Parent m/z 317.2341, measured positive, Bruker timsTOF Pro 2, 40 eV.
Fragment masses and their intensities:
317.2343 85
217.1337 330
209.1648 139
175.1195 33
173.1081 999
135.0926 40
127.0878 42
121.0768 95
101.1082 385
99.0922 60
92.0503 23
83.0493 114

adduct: [M+H]+
candidate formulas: C18H28N4O (+1.6 ppm), C18H36S2 (+3.1 ppm), C17H33ClN2O (-4.2 ppm), C11H25FN10 (+6.5 ppm); 10 CHNOPSFCl formulas within 10 ppm
formula: C18H28N4O
precursor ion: C18H29N4O+
smiles: C1CN(C(=O)CC2CCN(c3cccc(C)n3)CC2)CCN1C
name: 1-(4-methylpiperazin-1-yl)-2-[1-(6-methylpyridin-2-yl)piperidin-4-yl]ethan-1-one
